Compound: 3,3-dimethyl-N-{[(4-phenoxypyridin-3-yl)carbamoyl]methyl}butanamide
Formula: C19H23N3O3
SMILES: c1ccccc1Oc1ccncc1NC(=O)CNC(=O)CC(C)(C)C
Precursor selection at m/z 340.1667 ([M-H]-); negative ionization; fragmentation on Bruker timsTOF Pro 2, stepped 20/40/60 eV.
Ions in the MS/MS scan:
185.072 100 C11H9N2O-
109.041 5 C5H5N2O-
108.033 12 C5H4N2O-
93.034 3 C6H5O-
Ion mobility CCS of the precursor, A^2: 183.8
